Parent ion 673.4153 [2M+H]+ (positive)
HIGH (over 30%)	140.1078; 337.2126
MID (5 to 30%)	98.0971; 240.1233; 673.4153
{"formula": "C18H28N2O4", "rdbe": "6", "smiles": "O=C(O)CCC1CCCCN1C(=O)C1CC(=O)N(C2CCCC2)C1", "instrument": "Bruker timsTOF Pro 2", "collision_energy": "stepped 20/40/60 eV", "ccs": "255.2"}
